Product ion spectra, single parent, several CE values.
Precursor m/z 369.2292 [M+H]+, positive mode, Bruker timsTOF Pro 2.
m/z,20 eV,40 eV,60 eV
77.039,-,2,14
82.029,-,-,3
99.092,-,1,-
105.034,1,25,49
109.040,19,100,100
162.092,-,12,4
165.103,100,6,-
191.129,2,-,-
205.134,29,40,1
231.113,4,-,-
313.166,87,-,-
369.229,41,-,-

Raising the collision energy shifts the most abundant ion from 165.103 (C9H13N2O+) to 109.040 (C5H5N2O+).
Fragments	313.166 C17H21N4O2+; 205.134 C12H17N2O+; 165.103 C9H13N2O+; 162.092 C10H12NO+; 109.040 C5H5N2O+; 105.034 C7H5O+; 77.039 C6H5+
Formula	C21H28N4O2
Smiles	Cc1nn(C(C)(C)C)cc1C(=O)N1CCCN(C(=O)c2ccccc2)CC1
